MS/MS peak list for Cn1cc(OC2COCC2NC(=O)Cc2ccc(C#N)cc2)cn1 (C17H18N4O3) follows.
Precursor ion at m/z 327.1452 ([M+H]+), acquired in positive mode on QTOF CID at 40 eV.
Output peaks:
116.0498 / 100; 99.0555 / 37; 111.0556 / 37; 167.0822 / 22; 184.1085 / 16; 213.1028 / 13; 139.0869 / 12; 137.0715 / 12
Ion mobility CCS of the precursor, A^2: 171.7
